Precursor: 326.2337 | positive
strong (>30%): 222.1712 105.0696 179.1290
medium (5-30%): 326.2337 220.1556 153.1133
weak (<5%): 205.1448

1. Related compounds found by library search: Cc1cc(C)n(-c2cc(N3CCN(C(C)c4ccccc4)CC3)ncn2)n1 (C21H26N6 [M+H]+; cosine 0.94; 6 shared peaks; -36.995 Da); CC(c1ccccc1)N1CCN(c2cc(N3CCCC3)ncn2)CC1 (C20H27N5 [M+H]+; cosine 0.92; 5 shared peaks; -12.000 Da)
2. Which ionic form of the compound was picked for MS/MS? [M+H]+
3. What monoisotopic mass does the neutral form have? 325.2266
4. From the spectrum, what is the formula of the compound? C19H27N5
5. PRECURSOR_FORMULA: C19H28N5+
6. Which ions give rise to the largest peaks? 222.1712 C11H20N5+; 220.1556 C11H18N5+; 179.1290 C9H15N4+; 153.1133 C7H13N4+; 105.0696 C8H9+
7. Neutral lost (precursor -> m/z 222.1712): C8H8
8. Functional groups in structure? tertiary amine, benzene ring, piperazine, pyrimidine
9. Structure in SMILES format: Cc1cc(N(C)C)nc(N2CCN(C(C)c3ccccc3)CC2)n1
10. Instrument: Orbitrap ID-X
11. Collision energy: NCE 30
